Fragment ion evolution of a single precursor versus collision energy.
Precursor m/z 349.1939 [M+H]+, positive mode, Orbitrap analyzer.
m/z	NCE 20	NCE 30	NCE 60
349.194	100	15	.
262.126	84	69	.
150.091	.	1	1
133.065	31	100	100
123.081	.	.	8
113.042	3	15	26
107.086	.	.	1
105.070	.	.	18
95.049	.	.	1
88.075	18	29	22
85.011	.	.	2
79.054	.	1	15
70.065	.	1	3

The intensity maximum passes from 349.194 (C19H29N2O2S+) at low energy to 133.065 (C9H9O+) at high energy.
{"fragments": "262.126 C15H20NOS+, 133.065 C9H9O+, 113.042 C6H9S+, 105.070 C8H9+, 88.075 C4H10NO+", "formula": "C19H28N2O2S", "smiles": "Cc1ccc(C)c(C(=O)NCC2(N3CCOCC3)CCSCC2)c1"}
